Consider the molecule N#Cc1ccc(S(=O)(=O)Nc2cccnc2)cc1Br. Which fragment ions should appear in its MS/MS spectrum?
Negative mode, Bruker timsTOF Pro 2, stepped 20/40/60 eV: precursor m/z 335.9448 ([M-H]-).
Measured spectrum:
[
335.944 1.00 C12H7BrN3O2S-
271.983 0.65
244.972 0.03
195.941 0.03
192.058 0.13
116.013 0.03
93.045 0.16 C5H5N2-
92.037 0.03 C5H4N2-
91.028 0.02 C5H3N2-
78.918 0.47 Br-
]
CCS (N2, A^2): 247.9
